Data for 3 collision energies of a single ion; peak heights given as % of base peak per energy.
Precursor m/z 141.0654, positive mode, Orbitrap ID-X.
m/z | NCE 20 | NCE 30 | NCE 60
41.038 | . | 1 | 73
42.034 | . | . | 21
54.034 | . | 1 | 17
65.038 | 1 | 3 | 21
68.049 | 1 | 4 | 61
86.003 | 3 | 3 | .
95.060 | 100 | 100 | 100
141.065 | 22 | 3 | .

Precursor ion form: [M+H]+
Assign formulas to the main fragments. 95.060 C5H7N2+
Composition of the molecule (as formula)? C6H8N2O2
Canonical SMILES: Cc1cnn(CC(=O)O)c1
Give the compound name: 2-(4-methyl-1H-pyrazol-1-yl)acetic acid
